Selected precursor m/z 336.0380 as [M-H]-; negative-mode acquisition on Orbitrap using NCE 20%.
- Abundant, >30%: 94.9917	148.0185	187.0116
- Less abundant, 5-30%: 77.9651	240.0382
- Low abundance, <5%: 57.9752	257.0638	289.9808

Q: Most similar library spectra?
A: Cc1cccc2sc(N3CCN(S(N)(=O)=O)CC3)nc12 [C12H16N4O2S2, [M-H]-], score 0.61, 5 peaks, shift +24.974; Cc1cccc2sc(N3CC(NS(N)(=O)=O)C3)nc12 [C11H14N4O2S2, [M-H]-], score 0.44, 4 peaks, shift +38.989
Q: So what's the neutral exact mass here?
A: 337.0449
Q: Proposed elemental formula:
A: C8H15N7O2S3
Q: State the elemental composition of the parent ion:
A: C8H14N7O2S3-
Q: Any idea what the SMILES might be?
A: NC(N)=Nc1nc(CSCCC(N)=NS(N)(=O)=O)cs1
Q: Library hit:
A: famotidine
